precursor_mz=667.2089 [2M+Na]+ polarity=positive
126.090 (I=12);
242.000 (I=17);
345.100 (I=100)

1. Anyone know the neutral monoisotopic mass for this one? 322.1100
2. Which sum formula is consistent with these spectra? C14H18N4O3S
3. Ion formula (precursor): C28H36N8NaO6S2+
4. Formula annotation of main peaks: 126.090 C5H13NNaO+
5. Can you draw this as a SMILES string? CC(C)N(CCO)C(=O)Nc1nnc(C=Cc2ccco2)s1
6. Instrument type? Bruker timsTOF Pro 2
7. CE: stepped 20/40/60 eV
8. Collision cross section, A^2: 249.3
